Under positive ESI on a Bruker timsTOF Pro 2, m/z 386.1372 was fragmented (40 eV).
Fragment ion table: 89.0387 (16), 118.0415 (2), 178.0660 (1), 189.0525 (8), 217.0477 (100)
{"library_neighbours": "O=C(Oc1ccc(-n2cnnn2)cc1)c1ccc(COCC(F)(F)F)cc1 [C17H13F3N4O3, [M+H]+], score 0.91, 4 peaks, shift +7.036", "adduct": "[M+H]+", "candidate_formulas": "C19H19F4NO3 (-0.5 ppm), C14H25FNO8P (-0.7 ppm), C22H18F3NO2 (+2.5 ppm), C14H17F2N7O4 (-2.8 ppm), C12H25ClN5O5P (+4.5 ppm); 117 CHNOPSFCl formulas within 10 ppm", "formula": "C22H18F3NO2", "name": "N-{[1,1'-biphenyl]-2-yl}-4-[(2,2,2-trifluoroethoxy)methyl]benzamide", "smiles": "O=C(Nc1ccccc1-c1ccccc1)c1ccc(COCC(F)(F)F)cc1"}
